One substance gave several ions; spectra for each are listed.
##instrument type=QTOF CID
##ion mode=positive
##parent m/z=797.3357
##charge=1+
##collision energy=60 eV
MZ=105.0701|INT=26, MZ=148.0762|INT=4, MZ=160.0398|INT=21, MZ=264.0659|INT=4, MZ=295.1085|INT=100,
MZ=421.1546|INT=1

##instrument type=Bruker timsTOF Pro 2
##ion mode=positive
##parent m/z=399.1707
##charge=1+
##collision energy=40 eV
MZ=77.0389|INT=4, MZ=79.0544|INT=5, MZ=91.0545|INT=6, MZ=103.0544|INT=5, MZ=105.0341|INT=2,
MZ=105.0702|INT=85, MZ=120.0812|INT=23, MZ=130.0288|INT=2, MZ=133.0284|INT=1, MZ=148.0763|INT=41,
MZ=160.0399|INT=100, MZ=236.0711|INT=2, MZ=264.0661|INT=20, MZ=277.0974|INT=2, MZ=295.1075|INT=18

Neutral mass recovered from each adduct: 398.1642 from 797.3357 as [2M+H]+; 398.1634 from 399.1707 as [M+H]+.
Formula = C25H22N2O3
Fragments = from the [2M+H]+ precursor, 295.1085 C17H15N2O3+; 264.0659 C16H10NO3+; 160.0398 C9H6NO2+; 148.0762 C9H10NO+; 105.0701 C8H9+
Smiles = CC(c1ccccc1)N(C)C(=O)c1ccc(CN2C(=O)c3ccccc3C2=O)cc1
